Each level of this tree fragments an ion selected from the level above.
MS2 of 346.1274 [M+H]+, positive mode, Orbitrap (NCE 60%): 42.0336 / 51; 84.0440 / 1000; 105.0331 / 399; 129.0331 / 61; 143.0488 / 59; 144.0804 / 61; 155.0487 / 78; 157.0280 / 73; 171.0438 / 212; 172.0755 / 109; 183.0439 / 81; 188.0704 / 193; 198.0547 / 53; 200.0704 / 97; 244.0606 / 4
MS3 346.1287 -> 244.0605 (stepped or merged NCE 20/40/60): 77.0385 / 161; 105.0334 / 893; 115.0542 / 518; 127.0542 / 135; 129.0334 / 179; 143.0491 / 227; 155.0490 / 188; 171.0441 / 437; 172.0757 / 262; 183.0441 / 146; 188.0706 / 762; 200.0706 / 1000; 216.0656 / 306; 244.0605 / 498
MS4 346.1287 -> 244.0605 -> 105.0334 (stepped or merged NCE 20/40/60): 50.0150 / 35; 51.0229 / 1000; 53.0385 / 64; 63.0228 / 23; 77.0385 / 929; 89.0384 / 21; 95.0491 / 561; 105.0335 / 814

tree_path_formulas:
C18H20NO6+ -(C5H10O2)-> C13H10NO4+ -(C6H5NO3)-> C7H5O+
Elemental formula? C18H19NO6
Inferred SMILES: CC1=C(C(=O)OCC2CCCO2)C2(O)C(=O)c3ccccc3C2(O)N1
